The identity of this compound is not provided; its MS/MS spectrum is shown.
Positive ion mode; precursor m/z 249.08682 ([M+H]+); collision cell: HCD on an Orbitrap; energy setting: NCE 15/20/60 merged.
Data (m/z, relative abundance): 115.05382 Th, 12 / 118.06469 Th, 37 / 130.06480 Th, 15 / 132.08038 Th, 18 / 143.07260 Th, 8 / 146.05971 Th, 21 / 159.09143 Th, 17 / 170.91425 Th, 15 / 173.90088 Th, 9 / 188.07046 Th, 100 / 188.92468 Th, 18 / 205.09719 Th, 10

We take [M+H]+, so the intact neutral weighs 249.08682 - 1.0073 = 248.0795 Da.
Only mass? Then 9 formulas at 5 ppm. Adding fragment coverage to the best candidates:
C10H14F2N2OS +0.2 ppm, 20%
C12H12N2O4 -0.7 ppm, 85%
C7H13ClN6O2 +2.8 ppm, 7%
C7H15F3N2O2S -4.4 ppm, 40%
C13H13FN2S +4.8 ppm, 38%
The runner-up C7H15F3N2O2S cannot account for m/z 118.06469, which C12H12N2O4 explains as C8H8N+.
Chosen: C12H12N2O4. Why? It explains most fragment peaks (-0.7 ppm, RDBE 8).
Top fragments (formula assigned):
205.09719 C11H13N2O2+, loss of carbon dioxide (CO2)
188.07046 C11H10NO2+, loss of CH3NO2
159.09143 C10H11N2+, loss of C2H2O4
146.05971 C9H8NO+, loss of C3H5NO3
143.07260 C10H9N+, loss of C2H4NO4
132.08038 C9H10N+, loss of C3H3NO4
130.06480 C9H8N+, loss of C3H5NO4
118.06469 C8H8N+, loss of C4H5NO4
115.05382 C9H7+, loss of C3H6N2O4
Assigned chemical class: Azolidines / Imidazolidines
With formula C12H12N2O4, the structure that explains the spectrum is O=C(O)CCC1(c2ccccc2)NC(=O)NC1=O.
